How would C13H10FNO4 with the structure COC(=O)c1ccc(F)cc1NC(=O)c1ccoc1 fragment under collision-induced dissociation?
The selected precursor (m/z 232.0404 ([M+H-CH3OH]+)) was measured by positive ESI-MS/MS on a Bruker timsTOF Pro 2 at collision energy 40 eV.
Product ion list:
MAJOR, above 30% of base peak: m/z 95.013
MODERATE, 5-30%: m/z 164.015, 108.025
MINOR, below 5%: m/z 67.018
